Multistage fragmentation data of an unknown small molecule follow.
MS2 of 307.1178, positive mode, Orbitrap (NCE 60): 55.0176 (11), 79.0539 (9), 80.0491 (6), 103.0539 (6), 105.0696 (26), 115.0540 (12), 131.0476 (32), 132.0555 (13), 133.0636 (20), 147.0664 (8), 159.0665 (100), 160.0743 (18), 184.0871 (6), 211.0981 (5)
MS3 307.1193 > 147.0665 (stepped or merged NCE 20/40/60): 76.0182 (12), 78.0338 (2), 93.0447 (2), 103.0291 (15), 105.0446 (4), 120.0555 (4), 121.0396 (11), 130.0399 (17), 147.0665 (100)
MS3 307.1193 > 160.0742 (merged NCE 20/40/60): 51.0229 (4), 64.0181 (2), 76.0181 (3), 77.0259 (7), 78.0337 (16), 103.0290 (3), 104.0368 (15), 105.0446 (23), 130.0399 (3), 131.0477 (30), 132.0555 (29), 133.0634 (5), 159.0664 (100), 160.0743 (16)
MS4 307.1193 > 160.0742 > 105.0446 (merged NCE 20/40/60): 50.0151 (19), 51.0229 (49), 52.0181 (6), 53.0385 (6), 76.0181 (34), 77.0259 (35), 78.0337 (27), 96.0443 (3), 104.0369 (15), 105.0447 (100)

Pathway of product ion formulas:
C17H15N4O2+ -(C10H8O2)-> C7H7N4+
C17H15N4O2+ -(C9H7O2)-> C8H8N4+
1. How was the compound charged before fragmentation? [M+H]+
2. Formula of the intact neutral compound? C17H14N4O2
3. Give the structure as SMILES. c1coc(C(CNc2ncnc3cnccc23)c2ccco2)c1
